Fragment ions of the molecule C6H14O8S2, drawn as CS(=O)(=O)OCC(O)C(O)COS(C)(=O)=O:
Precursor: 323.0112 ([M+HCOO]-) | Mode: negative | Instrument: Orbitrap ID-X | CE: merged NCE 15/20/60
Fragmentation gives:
ABUNDANT | 94.980 [CH3O3S-]
LESS ABUNDANT | 44.998, 79.957 [O3S-]
